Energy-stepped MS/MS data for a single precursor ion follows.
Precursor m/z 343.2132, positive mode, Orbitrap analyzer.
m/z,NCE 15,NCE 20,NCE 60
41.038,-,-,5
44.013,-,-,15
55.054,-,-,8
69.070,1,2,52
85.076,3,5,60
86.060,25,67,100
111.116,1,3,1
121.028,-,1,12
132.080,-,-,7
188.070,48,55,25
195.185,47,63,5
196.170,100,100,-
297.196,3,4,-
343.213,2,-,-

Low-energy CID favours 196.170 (C12H22NO+), whereas high-energy CID favours 86.060 (C4H8NO+).
adduct: [M+H]+
fragments: 196.170 C12H22NO+, 86.060 C4H8NO+, 69.070 C5H9+, 44.013 CH2NO+
formula: C19H26N4O2
smiles: CC1CCCC(NC(=O)CCCn2nnc3ccccc3c2=O)C1C
